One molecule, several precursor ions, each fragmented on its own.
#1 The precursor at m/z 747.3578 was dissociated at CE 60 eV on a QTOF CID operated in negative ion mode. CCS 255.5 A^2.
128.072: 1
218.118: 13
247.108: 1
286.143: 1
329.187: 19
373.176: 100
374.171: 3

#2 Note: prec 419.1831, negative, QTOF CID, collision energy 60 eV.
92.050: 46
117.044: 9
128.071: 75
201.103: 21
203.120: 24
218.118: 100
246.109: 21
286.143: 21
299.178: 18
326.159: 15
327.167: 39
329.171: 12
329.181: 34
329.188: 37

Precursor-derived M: 374.1825 from 747.3578 as [2M-H]-; 374.1849 from 419.1831 as [M+HCOO]-.
1. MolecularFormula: C20H26N2O5
2. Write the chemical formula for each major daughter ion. from the [M+HCOO]- precursor, 329.188 C19H25N2O3-, 218.118 C13H16NO2-, 203.120 C12H15N2O-, 128.071 C6H10NO2-, 92.050 C6H6N-
3. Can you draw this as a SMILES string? CC1CC(C(=O)Nc2ccc(C(=O)N3CCC(C(=O)O)CC3)cc2)CCO1
